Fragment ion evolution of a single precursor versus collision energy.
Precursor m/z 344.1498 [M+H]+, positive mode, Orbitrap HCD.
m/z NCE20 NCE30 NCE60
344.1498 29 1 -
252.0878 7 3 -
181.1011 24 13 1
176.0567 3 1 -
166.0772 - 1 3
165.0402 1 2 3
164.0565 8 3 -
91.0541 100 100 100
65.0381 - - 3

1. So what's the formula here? C20H17N5O
2. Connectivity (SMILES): O=C(c1nc2ncccn2n1)N(Cc1ccccc1)Cc1ccccc1
